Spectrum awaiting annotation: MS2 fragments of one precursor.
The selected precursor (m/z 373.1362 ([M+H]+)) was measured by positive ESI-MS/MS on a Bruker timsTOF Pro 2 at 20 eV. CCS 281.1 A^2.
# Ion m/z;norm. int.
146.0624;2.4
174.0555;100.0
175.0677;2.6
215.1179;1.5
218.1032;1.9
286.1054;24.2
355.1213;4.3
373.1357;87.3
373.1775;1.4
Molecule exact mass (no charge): 372.1285
Which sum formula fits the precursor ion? C20H19F2N2O3+
Assigned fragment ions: 286.1054 C17H14F2NO+, 174.0555 C10H8NO2+
Annotation, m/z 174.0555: C10H8NO2+
Which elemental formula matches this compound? C20H18F2N2O3
Index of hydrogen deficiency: 12
What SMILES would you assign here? O=C1CCc2cc(C(=O)N3CCOC(c4ccc(F)cc4F)C3)ccc2N1
